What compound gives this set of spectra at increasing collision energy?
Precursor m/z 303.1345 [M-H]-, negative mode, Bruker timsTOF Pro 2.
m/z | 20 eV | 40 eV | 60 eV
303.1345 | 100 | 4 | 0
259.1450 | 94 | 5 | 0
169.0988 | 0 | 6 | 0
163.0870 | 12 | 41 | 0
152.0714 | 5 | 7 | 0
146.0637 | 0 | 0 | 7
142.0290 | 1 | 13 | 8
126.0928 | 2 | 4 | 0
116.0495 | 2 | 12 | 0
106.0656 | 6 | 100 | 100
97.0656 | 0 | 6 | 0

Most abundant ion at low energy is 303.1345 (C16H19N2O4-); at high energy it is 106.0656 (C7H8N-).
{"fragments": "259.1450 C15H19N2O2-; 163.0870 C9H11N2O-; 142.0290 C9H4NO-; 116.0495 C8H6N-; 106.0656 C7H8N-", "formula": "C16H20N2O4", "smiles": "Cc1cc(NC(=O)CN2CCCCCC2=O)cc(C(=O)O)c1"}
